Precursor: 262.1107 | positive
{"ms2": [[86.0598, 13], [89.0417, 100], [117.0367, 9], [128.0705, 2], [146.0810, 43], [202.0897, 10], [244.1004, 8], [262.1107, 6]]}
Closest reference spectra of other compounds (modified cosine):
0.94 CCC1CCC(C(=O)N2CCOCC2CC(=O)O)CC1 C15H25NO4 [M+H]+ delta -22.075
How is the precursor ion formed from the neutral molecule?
[M+H]+
What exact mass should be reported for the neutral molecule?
261.1035
Neutral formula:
C11H19NO4S
Any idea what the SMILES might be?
CSCC(C)C(=O)N1CCOCC1CC(=O)O
Instrument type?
Orbitrap ID-X
Which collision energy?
20% (normalized)
